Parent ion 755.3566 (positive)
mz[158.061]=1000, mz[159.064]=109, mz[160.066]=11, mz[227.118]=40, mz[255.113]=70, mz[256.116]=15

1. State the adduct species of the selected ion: [2M+H]+
2. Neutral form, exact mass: 377.1739
3. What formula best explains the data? C22H23N3O3
4. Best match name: N-(4-methoxyphenyl)-1-(1-methyl-1H-indole-3-carbonyl)pyrrolidine-2-carboxamide
5. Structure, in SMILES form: COc1ccc(NC(=O)C2CCCN2C(=O)c2cn(C)c3ccccc23)cc1
6. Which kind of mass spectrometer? Bruker timsTOF Pro 2
7. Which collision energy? 60 eV
8. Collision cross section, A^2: 266.7
